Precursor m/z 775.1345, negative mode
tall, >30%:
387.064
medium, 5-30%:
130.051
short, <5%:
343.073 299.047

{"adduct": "[2M-H]-", "formula": "C16H15F3N2O4S", "smiles": "c1(CCC(=O)N2CCOC(C(=O)O)C2)nc2cc(C(F)(F)F)ccc2s1", "instrument": "Bruker timsTOF Pro 2", "collision_energy": "20/40/60 eV combined", "ccs": "252.6"}
